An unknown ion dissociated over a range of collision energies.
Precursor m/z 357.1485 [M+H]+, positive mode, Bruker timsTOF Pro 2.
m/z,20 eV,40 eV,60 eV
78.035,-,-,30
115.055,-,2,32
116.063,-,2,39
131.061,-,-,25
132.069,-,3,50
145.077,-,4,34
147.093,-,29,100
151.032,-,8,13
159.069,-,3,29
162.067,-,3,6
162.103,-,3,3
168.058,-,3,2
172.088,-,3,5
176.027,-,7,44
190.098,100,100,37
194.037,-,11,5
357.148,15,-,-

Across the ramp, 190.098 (C10H12N3O+) is the base peak at the low end and 147.093 (C9H11N2+) at the high end.
Fragments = 194.037 C10H9ClNO+; 190.098 C10H12N3O+; 176.027 C10H7ClN+; 151.032 C9H8Cl+; 147.093 C9H11N2+; 145.077 C9H9N2+; 132.069 C8H8N2+; 116.063 C9H8+
Formula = C19H21ClN4O
Smiles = O=C(NC1CCN(c2ccccn2)C1)N1CCc2c(Cl)cccc2C1
